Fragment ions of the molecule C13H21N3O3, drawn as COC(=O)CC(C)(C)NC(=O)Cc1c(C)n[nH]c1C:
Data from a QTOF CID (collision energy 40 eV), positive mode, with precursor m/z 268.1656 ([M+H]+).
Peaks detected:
strong, above 30% of base peak: 109.076 | medium, 5-30%: 137.071,73.065 | weak, below 5%: 154.098,83.050,68.050
CCS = 167.6
